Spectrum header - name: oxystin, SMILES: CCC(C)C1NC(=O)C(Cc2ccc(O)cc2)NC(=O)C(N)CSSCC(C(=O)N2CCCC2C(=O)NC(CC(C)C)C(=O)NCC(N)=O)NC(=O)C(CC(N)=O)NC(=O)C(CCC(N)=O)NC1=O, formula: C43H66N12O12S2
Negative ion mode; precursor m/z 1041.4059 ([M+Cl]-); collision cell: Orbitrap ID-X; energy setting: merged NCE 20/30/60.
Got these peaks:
mz,intensity,formula
73.0402,298,C2H5N2O-
96.0085,215,
99.0194,219,C3H3N2O2-
113.0715,189,
119.0496,275,
127.0506,354,
151.0869,353,
155.0819,195,
168.1134,219,
169.0975,341,
186.1237,620,
212.1029,225,
222.1239,497,
265.1659,582,
283.1398,217,
283.1762,326,
352.1968,495,
384.1692,418,
449.2137,337,
489.2452,999,
